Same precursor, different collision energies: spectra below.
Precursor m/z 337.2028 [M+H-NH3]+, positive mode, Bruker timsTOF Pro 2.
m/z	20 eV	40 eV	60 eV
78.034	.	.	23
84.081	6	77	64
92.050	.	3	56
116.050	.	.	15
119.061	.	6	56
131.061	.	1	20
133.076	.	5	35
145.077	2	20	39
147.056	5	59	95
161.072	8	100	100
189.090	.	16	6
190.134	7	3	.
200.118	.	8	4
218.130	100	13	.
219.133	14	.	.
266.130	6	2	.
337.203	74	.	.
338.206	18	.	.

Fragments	133.076 C8H9N2+, 119.061 C7H7N2+, 116.050 C8H6N+, 92.050 C6H6N+, 84.081 C5H10N+, 78.034 C5H4N+
Formula	C20H27N5O
Smiles	c1(-c2ccc(C(=O)N3CCC(CN4CCCC4)C3)cc2)n[nH]c(CC)n1
